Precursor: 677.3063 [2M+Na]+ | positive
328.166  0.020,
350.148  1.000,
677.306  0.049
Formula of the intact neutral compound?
C18H21N3O3
Write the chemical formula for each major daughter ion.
350.148 C18H21N3NaO3+
Which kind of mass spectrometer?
Bruker timsTOF Pro 2
Which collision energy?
20 eV
Collision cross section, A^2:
251.6
